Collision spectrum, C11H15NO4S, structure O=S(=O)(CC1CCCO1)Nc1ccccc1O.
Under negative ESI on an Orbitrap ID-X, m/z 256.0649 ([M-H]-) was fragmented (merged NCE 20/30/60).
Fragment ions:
63.962=71 O2S-
64.970=21 HO2S-
107.037=2 C6H5NO-
108.045=3 C6H6NO-
149.027=100 C5H9O3S-
256.065=23 C11H14NO4S-
